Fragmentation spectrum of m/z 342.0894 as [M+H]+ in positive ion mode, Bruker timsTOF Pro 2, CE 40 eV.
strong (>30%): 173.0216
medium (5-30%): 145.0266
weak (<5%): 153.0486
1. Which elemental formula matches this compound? C15H14F3N3OS
2. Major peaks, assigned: 173.0216 C8H4F3O+, 153.0486 C7H9N2S+, 145.0266 C7H4F3+
3. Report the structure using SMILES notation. O=C(c1ccccc1C(F)(F)F)N1CCN(c2nccs2)CC1
